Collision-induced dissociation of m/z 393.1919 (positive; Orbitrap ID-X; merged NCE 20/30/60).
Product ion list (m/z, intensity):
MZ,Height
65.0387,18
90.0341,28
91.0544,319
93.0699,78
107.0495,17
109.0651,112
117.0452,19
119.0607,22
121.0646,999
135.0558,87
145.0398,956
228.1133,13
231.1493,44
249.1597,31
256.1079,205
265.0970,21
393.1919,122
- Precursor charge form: [M+H]+
- What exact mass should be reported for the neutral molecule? 392.1848
- Identify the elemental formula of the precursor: C22H25N4O3+
- Top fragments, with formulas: 256.1079 C14H14N3O2+, 145.0398 C8H5N2O+, 121.0646 C8H9O+, 109.0651 C7H9O+, 91.0544 C7H7+
- Indicative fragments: 91.0544 = benzyl/tropylium
- Identify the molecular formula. C22H24N4O3
- From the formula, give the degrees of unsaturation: 13
- SMILES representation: COc1ccccc1CNC(=O)C1CCCN(C(=O)c2ccc3[nH]ncc3c2)C1
